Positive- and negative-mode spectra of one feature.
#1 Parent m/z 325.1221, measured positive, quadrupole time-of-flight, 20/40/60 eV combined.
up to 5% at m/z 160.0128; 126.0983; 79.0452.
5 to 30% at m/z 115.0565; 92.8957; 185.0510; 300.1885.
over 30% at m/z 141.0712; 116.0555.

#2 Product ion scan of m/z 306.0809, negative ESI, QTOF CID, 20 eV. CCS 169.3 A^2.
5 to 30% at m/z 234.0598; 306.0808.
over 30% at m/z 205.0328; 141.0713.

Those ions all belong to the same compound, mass 307.0883 from 325.1221 as [M+NH4]+, 307.0882 from 306.0809 as [M-H]-.
Give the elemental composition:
C15H17NO4S
Which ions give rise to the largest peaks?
from the [M-H]- precursor, 234.0598 C12H12NO2S-; 205.0328 C11H9O2S-; 141.0713 C11H9-
Proposed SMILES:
OC(=O)C(C)N(C)S(=O)(=O)c1c(C)ccc2ccccc12
